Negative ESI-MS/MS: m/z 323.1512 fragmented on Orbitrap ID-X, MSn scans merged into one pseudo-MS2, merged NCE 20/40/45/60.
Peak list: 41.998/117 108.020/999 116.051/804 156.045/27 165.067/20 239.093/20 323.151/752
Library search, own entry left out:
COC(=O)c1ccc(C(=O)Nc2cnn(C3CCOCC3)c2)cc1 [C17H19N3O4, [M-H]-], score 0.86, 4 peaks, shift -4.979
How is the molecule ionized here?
[M-H]-
Formula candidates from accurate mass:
C18H20N4O2 (-0.5 ppm), C9H22FN8O2P (-0.8 ppm), C17H24O6 (+3.7 ppm); 18 CHNOPSFCl formulas within 5 ppm
Composition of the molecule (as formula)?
C18H20N4O2
What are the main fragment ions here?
116.051 C8H6N-; 108.020 C4H2N3O-; 41.998 CNO-
Resolved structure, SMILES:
O1CCC(n2cc(NC(=O)Cn3ccc4ccccc43)cn2)CC1
